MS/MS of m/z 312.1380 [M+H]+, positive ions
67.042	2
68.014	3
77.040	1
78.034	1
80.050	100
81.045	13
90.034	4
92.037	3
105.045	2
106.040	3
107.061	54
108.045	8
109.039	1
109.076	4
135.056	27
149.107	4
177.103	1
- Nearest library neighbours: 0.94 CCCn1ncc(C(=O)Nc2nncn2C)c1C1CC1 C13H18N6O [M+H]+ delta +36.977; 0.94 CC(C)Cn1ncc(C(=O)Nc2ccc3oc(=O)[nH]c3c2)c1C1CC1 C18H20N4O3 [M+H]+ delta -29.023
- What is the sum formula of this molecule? C14H21N3O3S
- What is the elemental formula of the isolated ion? C14H22N3O3S+
- Loss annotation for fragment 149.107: C5H9NO3S
- SMILES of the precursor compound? C1C(NC(=O)c2cnn(CCC)c2C2CC2)CCS1(=O)=O
- Structure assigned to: 5-cyclopropyl-N-(1,1-dioxo-1lambda6-thiolan-3-yl)-1-propyl-1H-pyrazole-4-carboxamide
- Instrument: Bruker timsTOF Pro 2
- Collision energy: 60 eV
- CCS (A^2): 176.1
